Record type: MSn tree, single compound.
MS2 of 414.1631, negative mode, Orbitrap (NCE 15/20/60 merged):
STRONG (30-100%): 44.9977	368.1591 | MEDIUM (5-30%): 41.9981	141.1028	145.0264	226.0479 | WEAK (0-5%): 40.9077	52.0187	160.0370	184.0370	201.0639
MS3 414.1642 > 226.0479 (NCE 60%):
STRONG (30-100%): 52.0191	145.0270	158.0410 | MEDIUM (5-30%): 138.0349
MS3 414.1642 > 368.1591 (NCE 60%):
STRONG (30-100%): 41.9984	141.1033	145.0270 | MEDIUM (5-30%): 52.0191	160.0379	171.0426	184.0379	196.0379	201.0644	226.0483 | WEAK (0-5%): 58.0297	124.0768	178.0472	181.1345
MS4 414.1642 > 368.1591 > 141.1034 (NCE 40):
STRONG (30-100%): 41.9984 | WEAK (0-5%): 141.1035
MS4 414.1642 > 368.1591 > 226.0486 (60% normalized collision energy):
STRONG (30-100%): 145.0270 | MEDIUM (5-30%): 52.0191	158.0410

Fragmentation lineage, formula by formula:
C19H23F3N3O4- -(CH2O2)-> C18H21F3N3O2- -(C11H8F3NO)-> C7H13N2O-
C19H23F3N3O4- -(CH2O2)-> C18H21F3N3O2- -(C7H14N2O)-> C11H7F3NO-
Adduct: [M+HCOO]-
Which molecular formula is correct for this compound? C18H22F3N3O2
Which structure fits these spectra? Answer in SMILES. C1(NC(=O)CCC2CCNC2)CC(=O)N(c2cccc(C(F)(F)F)c2)C1
